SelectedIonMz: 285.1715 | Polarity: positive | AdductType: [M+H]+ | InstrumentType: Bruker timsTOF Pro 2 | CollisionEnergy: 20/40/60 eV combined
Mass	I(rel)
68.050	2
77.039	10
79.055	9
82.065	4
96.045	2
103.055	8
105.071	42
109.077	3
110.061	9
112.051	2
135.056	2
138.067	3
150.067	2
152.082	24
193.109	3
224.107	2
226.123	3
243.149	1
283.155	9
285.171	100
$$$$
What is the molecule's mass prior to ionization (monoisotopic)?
284.1637
Give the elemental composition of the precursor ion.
C16H21N4O+
Key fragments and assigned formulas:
152.082 C7H10N3O+, 105.071 C8H9+, 103.055 C8H7+, 79.055 C6H7+, 77.039 C6H5+
Identify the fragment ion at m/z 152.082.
C7H10N3O+
Precursor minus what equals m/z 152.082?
C9H11N
List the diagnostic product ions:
77.039 = phenyl
Best-fit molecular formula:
C16H20N4O
Ring/double-bond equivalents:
9
Identify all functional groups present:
phenol; tertiary amine; aniline nitrogen; benzene ring; pyrrolidine; pyrimidine
Annotation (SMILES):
Nc1nc(O)cc(C2CCN(CCc3ccccc3)C2)n1
Give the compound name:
2-amino-6-[1-(2-phenylethyl)pyrrolidin-3-yl]pyrimidin-4-ol
